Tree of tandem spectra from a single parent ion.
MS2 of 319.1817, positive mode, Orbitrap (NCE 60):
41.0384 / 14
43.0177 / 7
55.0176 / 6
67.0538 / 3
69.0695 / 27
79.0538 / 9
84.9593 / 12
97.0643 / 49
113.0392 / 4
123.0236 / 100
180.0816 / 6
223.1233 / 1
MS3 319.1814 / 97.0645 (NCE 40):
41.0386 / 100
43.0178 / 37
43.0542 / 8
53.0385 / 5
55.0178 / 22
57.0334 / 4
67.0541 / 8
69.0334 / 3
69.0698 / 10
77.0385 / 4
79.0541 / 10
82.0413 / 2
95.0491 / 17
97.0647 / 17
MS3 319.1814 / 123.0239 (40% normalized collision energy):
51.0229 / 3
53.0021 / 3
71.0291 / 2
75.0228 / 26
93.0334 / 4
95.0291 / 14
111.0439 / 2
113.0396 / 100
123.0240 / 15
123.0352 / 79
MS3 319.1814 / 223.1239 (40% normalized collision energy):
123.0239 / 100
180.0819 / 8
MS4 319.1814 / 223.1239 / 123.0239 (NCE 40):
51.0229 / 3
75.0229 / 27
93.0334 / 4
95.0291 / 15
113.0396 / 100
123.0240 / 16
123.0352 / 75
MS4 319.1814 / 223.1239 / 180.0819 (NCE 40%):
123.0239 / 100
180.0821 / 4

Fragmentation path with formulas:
C18H24FN2O2+, minus C12H15FN2O gives C6H9O+
C18H24FN2O2+, minus C11H20N2O gives C7H4FO+
C18H24FN2O2+, minus C6H8O gives C12H16FN2O+, minus C5H12N2 gives C7H4FO+
C18H24FN2O2+, minus C6H8O gives C12H16FN2O+, minus C2H5N gives C10H11FNO+
1. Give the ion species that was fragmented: [M+H]+
2. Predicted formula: C18H23FN2O2
3. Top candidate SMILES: CC1(C)CC1C(=O)N1CCCN(C(=O)c2ccc(F)cc2)CC1
